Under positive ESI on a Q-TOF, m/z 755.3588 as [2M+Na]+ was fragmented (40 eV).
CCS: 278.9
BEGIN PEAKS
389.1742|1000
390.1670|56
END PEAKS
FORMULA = C16H26N6O2S
